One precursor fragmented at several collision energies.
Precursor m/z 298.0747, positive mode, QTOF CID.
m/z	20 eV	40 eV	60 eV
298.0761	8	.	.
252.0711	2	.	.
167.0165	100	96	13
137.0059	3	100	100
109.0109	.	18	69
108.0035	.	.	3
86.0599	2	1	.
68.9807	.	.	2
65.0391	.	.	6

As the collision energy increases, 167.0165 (C8H7O2S+) gives way to 137.0059 (C7H5OS+) as the dominant ion.
1. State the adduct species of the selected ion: [M+H]+
2. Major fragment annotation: 167.0165 C8H7O2S+; 137.0059 C7H5OS+; 109.0109 C6H5S+
3. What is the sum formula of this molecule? C13H15NO5S
4. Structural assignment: O=C(O)C1CN(C(=O)c2cc3c(s2)CCOC3)CCO1
